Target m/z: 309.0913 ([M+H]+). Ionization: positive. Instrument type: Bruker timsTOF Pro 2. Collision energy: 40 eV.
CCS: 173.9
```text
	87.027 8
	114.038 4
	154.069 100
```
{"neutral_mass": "308.0831", "formula": "C14H16N2O4S", "smiles": "Cc1nc(C(C)(C)NC(=O)c2cc(C(=O)O)co2)sc1C"}
